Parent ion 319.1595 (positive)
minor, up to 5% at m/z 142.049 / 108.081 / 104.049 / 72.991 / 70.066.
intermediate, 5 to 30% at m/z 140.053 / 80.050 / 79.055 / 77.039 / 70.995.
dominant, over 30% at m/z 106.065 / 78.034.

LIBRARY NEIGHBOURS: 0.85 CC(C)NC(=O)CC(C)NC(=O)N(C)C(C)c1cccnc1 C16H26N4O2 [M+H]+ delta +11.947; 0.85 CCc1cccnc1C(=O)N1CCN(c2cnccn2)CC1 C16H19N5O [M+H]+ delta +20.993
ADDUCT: [M+H]+
FORMULA: C16H22N4OS
SMILES: CC(C)c1nc(CNC(=O)N(C)C(C)c2cccnc2)cs1
INSTRUMENT: Bruker timsTOF Pro 2
COLLISION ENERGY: 60 eV
CCS: 174.4
